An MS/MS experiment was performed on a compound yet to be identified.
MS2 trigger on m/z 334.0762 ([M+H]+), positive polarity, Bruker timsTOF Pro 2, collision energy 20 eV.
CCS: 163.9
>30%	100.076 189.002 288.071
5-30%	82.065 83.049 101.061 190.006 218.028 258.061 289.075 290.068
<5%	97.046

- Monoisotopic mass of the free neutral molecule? 333.0682
- Assigned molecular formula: C13H16FNO6S
- Structure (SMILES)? COc1ccc(F)cc1S(=O)(=O)NC(C(=O)O)C1CCOC1
